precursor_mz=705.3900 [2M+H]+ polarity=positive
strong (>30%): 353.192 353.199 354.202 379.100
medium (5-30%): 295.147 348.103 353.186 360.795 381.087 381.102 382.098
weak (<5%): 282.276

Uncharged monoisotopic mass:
352.1899
Neutral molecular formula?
C20H24N4O2
Which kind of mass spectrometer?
Bruker timsTOF Pro 2
CE:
20 eV
CCS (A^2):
257.7
